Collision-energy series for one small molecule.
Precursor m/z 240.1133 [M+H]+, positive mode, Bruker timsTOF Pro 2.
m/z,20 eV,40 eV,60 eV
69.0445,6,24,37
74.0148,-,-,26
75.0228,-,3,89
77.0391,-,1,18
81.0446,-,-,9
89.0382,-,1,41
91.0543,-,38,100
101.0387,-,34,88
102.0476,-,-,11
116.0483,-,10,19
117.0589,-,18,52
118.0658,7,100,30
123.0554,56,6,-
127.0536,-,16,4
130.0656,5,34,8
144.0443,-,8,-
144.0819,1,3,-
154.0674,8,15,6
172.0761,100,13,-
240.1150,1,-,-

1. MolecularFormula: C14H13N3O
2. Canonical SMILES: C#Cc1cccc(NC(=O)CCn2cccn2)c1
3. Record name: N-(3-ethynylphenyl)-3-(1H-pyrazol-1-yl)propanamide
